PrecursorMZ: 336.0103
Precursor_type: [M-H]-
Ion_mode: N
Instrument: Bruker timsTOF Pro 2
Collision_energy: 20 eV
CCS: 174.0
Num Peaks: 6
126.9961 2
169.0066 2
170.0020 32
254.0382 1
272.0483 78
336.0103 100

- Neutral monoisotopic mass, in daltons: 337.0176
- Formula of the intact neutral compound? C15H12ClNO4S
- Identify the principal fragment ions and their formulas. 272.0483 C15H11ClNO2-, 170.0020 C7H5ClNO2-
- Translate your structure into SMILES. c1ccc2c(c1)C(NC(=O)c1cc(Cl)ccc1O)CS2(=O)=O
- Give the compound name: 5-chloro-N-(1,1-dioxo-2,3-dihydro-1lambda6-benzothiophen-3-yl)-2-hydroxybenzamide
